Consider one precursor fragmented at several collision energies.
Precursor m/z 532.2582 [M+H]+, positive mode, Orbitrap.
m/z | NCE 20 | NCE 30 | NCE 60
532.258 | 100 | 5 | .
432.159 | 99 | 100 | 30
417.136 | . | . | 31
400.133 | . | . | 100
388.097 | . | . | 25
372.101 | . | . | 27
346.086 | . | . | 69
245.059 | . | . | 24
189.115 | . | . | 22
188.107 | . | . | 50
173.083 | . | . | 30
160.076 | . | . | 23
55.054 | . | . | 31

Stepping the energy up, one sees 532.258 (C29H35ClN7O+) lose its lead to 400.133 (C23H19ClN5+).
Fragments: 432.159 C24H23ClN5O+; 417.136 C23H20ClN5O+; 400.133 C23H19ClN5+; 388.097 C21H15ClN5O+; 372.101 C21H15ClN5+; 346.086 C19H13ClN5+; 245.059 C12H10ClN4+; 188.107 C12H14NO+
Formula: C29H34ClN7O
Name: HG-14-10-04
Smiles: N1(C2CCN(c3ccc(Nc4ncc(Cl)c(-c5c[nH]c6ccccc56)n4)c(OC)c3)CC2)CCN(C)CC1
